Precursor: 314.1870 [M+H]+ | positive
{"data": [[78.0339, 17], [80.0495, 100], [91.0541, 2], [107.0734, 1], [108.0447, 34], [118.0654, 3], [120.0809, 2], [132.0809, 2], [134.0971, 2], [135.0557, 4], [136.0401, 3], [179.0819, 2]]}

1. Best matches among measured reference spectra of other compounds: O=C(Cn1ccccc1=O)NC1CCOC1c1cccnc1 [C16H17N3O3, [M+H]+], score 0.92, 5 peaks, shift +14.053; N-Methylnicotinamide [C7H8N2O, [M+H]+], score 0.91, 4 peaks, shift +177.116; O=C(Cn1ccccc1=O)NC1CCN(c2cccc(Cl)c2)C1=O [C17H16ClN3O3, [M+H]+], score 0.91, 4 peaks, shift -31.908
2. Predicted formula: C18H23N3O2
3. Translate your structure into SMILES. CCN(CCNC(=O)Cn1ccccc1=O)c1ccccc1C
4. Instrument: Bruker timsTOF Pro 2
5. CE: 60 eV
6. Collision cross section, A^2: 170.2
